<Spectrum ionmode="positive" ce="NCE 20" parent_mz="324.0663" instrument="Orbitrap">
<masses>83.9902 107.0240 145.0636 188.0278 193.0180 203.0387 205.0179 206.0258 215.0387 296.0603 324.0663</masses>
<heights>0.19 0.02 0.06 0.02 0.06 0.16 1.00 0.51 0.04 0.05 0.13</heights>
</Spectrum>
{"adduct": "[M+H]+", "formula": "C14H9N7OS", "smiles": "c1coc(-c2nn3c(Cn4nnc5ccccc54)nnc3s2)c1"}
